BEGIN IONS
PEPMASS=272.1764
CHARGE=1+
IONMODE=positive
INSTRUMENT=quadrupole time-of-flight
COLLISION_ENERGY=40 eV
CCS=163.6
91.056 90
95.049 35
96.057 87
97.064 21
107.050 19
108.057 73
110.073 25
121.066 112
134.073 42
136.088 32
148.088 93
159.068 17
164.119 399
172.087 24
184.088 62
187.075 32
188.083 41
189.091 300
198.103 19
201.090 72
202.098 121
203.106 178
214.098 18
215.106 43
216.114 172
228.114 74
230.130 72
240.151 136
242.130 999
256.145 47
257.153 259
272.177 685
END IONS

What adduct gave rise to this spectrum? [M+H]+. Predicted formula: C16H21N3O. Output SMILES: COc1ccccc1Cc1nnc2n1CC(C)(C)CC2.
